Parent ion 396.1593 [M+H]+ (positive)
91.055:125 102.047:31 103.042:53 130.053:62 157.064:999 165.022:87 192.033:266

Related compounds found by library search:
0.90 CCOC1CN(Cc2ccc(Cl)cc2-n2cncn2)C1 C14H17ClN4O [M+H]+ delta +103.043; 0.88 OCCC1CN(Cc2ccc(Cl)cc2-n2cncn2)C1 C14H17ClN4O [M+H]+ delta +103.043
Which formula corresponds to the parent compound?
C21H22ClN5O
Key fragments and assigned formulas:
192.033 C9H7ClN3+, 157.064 C11H9O+, 103.042 C7H5N+, 102.047 C8H6+, 91.055 C7H7+
Translate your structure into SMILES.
O=C(Cc1ccccc1)N1CCN(Cc2ccc(Cl)cc2-n2cncn2)CC1
Q: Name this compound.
1-(4-{[4-chloro-2-(1H-1,2,4-triazol-1-yl)phenyl]methyl}piperazin-1-yl)-2-phenylethan-1-one
Instrument:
Bruker timsTOF Pro 2
Energy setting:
60 eV
CCS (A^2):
193.3
